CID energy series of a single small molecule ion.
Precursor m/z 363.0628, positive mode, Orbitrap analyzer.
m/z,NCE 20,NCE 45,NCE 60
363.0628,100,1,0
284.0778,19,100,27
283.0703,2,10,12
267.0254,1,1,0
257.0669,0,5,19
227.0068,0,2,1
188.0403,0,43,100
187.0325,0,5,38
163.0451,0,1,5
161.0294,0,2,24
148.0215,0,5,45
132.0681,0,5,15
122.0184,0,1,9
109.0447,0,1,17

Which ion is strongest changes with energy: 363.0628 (C17H16FN2O2S2+) at the low end, 188.0403 (C10H8N2S+) at the high end.
Precursor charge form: [M+H]+
Major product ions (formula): 284.0778 C16H13FN2S+; 283.0703 C16H12FN2S+; 188.0403 C10H8N2S+; 187.0325 C10H7N2S+; 161.0294 C9H7NS+; 109.0447 C7H6F+
Candidate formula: C17H15FN2O2S2
Tentative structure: CS(=O)(=O)Nc1ccc(-c2csc(Cc3ccc(F)cc3)n2)cc1
